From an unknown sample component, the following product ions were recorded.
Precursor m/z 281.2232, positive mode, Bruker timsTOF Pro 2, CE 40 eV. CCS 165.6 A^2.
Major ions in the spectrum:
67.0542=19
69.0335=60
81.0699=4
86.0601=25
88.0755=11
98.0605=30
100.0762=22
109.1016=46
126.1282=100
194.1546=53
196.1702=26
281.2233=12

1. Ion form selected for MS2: [M+H]+
2. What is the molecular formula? C16H28N2O2
3. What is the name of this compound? N-({1-[(morpholin-4-yl)methyl]cyclohexyl}methyl)cyclopropanecarboxamide
4. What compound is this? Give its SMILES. C(NC(=O)C1CC1)C1(CN2CCOCC2)CCCCC1
